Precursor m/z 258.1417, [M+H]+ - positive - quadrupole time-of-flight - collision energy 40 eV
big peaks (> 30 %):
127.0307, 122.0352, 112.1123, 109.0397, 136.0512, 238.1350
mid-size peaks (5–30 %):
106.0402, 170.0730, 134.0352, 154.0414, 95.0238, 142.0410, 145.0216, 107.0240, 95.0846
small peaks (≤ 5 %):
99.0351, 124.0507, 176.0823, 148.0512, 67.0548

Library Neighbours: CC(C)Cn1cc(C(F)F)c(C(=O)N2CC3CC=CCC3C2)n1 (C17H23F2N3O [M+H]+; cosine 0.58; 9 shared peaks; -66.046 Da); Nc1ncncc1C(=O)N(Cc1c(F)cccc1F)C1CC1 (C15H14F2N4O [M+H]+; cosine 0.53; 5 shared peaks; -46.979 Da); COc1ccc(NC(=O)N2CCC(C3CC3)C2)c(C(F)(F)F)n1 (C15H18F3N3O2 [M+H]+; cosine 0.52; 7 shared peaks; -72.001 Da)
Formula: C12H17F2N3O
Smiles: O=C(c1c[nH]nc1C(F)F)N1CCCCCCC1
